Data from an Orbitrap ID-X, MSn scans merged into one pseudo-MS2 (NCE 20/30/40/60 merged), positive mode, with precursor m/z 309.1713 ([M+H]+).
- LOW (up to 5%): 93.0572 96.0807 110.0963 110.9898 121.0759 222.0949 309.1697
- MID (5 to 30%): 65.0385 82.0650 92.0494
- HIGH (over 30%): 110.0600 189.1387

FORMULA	C18H20N4O
FRAGMENTS	189.1387 C12H17N2+, 110.0600 C6H8NO+, 92.0494 C6H6N+, 82.0650 C5H8N+, 65.0385 C5H5+
SMILES	N#Cc1ccnc(OCC2CCN(Cc3cccnc3)CC2)c1
